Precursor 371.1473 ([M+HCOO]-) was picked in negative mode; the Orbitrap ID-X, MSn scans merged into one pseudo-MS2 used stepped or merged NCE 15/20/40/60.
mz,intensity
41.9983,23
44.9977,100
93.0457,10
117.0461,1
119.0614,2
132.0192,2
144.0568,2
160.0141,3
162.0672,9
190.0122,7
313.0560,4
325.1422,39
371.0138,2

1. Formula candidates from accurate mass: C16H18N6O2 (-0.1 ppm), C8H20ClFN10O (-1.0 ppm), C13H27O7P (-1.1 ppm); 24 CHNOPSFCl formulas within 5 ppm
2. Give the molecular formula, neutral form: C16H18N6O2
3. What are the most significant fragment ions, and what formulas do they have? 325.1422 C16H17N6O2-, 162.0672 C8H8N3O-, 93.0457 C5H5N2-, 41.9983 CNO-
4. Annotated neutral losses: CH2O2 (formic acid from the adduct) to 325.1422
5. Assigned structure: Cc1ncncc1C(=O)N1CCN(c2ncccc2C(N)=O)CC1
